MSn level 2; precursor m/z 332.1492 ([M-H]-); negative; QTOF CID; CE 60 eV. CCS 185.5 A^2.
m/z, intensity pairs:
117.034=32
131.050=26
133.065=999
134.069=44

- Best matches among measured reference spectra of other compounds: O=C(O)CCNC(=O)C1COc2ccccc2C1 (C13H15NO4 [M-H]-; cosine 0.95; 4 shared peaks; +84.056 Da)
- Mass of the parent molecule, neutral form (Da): 333.1576
- Formula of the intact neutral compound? C18H23NO5
- Top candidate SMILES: O=C(NCC(C(=O)O)C1CCOCC1)C1COc2ccccc2C1
- What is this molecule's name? 3-[(3,4-dihydro-2H-1-benzopyran-3-yl)formamido]-2-(oxan-4-yl)propanoic acid
